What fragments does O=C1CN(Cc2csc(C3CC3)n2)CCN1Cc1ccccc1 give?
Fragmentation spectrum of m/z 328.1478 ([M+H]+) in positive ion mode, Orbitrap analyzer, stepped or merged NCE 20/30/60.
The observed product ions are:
68.0491 = 99 "C4H6N+", 70.9946 = 541, 91.0538 = 193 "C7H7+", 138.0368 = 1000 "C7H8NS+", 148.1118 = 70 "C10H14N+", 195.0948 = 82 "C10H15N2S+", 300.1530 = 266 "C17H22N3S+", 328.1476 = 452 "C18H22N3OS+"
